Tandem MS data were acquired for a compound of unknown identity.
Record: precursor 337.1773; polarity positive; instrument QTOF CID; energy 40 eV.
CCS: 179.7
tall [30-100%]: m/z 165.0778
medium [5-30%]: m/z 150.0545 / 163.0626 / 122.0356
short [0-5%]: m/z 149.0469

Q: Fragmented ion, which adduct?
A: [M+H]+
Q: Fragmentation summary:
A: 165.0778 C7H9N4O+, 163.0626 C7H7N4O+, 150.0545 C6H6N4O+, 122.0356 C5H4N3O+
Q: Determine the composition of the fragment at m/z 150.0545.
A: C6H6N4O+
Q: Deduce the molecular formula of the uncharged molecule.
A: C18H20N6O
Q: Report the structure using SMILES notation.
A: CN(C)c1ncc(NC(=O)N2CCc3c(CC#N)cccc3C2)cn1
